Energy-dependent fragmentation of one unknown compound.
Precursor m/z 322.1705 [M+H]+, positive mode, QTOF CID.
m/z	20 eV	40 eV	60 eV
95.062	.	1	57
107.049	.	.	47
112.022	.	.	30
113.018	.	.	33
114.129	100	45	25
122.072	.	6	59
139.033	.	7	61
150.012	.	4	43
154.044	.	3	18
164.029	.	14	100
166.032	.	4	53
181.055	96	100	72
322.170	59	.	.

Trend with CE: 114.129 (C7H16N+) dominant early, 164.029 (C7H6N3S+) dominant late.
1. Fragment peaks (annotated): 181.055 C7H9N4S+, 164.029 C7H6N3S+, 154.044 C6H8N3S+, 150.012 C6H4N3S+, 114.129 C7H16N+, 107.049 C7H7O+
2. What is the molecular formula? C15H23N5OS
3. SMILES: CNC(CC(C)(C)C)C(=O)Nc1nc(-c2cnn(C)c2)cs1
